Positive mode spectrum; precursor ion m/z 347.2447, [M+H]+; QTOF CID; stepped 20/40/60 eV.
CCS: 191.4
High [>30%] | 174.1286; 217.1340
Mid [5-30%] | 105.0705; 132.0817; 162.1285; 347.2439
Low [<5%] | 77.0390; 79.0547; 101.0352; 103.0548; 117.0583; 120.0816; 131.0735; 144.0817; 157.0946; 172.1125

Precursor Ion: C19H31N4O2+
Formula: C19H30N4O2
Rdbe: 7
Groups: amide; aniline nitrogen; urea; benzene ring; pyrrolidine
Smiles: Cc1ccc(CNC(=O)NCC(=O)NC(C)(C)C)c(N2CCCC2)c1
